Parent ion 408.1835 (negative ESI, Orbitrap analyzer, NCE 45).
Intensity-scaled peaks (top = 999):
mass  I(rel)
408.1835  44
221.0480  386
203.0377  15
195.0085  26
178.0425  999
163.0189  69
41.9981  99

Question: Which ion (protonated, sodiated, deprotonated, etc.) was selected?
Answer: [M-H]-
Question: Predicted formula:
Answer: C24H28ClN3O
Question: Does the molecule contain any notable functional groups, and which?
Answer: amide; aniline nitrogen; benzene ring; indole; piperidine; aryl chloride
Question: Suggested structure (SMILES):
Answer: CCc1c(C(=O)NCCc2ccc(N3CCCCC3)cc2)[nH]c2ccc(Cl)cc12
